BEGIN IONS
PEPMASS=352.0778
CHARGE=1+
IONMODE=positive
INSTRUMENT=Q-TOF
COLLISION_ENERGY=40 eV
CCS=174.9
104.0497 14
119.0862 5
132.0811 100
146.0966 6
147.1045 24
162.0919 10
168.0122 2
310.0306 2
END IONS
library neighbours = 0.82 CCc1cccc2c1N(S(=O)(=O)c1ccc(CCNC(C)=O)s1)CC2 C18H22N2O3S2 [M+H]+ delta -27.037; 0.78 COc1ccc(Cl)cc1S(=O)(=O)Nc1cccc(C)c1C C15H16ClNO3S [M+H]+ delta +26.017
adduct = [M+H]+
candidate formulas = C17H16Cl2FN3 (0.0 ppm), C14H13N3O8 (+0.7 ppm), C17H18ClNO3S (+2.7 ppm), C15H15ClFN5S (-4.4 ppm), C11H17N3O8S (-8.9 ppm); 108 CHNOPSFCl formulas within 10 ppm
formula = C17H18ClNO3S
fragments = 147.1045 C10H13N+; 146.0966 C10H12N+; 132.0811 C9H10N+; 119.0862 C9H11+; 104.0497 C7H6N+
smiles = COc1ccc(Cl)cc1S(=O)(=O)N1c2ccccc2CCC1C
